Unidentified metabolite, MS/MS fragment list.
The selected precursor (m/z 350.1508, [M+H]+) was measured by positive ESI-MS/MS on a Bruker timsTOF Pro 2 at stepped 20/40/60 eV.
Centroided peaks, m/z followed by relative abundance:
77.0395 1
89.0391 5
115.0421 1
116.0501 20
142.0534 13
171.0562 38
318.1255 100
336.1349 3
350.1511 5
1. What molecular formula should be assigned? C20H19N3O3
2. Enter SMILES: Cc1cccc(C)c1NC(=O)c1cc(C(=O)OC)nn1-c1ccccc1
3. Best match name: methyl 5-[(2,6-dimethylphenyl)carbamoyl]-1-phenyl-1H-pyrazole-3-carboxylate
